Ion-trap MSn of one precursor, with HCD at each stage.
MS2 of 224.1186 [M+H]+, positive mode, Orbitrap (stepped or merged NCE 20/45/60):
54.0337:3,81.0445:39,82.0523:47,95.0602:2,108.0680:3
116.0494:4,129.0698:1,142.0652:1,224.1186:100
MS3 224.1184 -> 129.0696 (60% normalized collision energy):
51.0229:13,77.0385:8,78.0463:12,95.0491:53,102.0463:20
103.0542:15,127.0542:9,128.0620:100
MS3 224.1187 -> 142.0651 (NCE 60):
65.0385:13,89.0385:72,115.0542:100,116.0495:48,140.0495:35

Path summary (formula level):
C14H14N3+ -(C4H5N3)-> C10H9+
C14H14N3+ -(C4H6N2)-> C10H8N+
Formula:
C14H13N3
Canonical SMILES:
N#Cc1ccc(C2CCCc3cncn32)cc1
Name:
Fadrozole
